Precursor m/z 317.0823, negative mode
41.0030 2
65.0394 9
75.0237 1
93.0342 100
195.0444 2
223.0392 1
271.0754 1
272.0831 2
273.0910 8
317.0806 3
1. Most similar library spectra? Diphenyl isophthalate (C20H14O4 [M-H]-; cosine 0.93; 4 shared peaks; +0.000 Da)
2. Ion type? [M-H]-
3. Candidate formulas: C12H16ClFN4O3 (+0.3 ppm), C20H14O4 (+1.2 ppm), C12H24ClFO2S2 (+1.7 ppm), C10H23O7PS (-2.0 ppm); 34 CHNOPSFCl formulas within 5 ppm
4. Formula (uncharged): C20H14O4
5. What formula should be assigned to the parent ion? C20H13O4-
6. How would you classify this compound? Organoheterocyclic compounds > Benzofurans > Benzofuranones
7. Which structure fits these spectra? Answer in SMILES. Oc1ccc(C2(c3ccc(O)cc3)OC(=O)c3ccccc32)cc1
8. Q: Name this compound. phenolphthalein
9. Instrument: Orbitrap ID-X, MSn scans merged into one pseudo-MS2
10. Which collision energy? NCE 15/20/40/60 merged
